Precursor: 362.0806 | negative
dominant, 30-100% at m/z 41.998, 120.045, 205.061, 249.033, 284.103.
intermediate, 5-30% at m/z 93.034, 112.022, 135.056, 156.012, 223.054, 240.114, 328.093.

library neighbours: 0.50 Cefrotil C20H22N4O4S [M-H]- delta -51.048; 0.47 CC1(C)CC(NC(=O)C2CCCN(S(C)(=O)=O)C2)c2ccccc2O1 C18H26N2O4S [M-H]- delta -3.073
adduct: [M-H]-
formula: C16H17N3O5S
diagnostic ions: 41.998 = cyanate
rdbe: 10
smiles: CC1=C(C(=O)O)N2C(=O)C(NC(=O)C(N)c3ccc(O)cc3)C2SC1
name: cefadroxil
instrument: Orbitrap ID-X
collision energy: merged NCE 15/20/60
